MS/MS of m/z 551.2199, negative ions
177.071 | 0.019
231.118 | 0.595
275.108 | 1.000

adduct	[2M-H]-
formula	C11H20N2O4S
instrument	Bruker timsTOF Pro 2
collision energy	40 eV
ccs	221.7
